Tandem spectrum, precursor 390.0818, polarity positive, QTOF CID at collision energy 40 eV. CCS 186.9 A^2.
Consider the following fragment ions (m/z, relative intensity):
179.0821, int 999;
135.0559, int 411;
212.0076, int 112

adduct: [M+H]+
neutral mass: 389.0739
formula: C18H20BrN3O2
fragments: 212.0076 C9H11BrN+; 179.0821 C9H11N2O2+; 135.0559 C7H7N2O+
smiles: CC1Cc2c(C(=O)N3CCc4cc(Br)ccc4C3)n[nH]c2C(C)O1
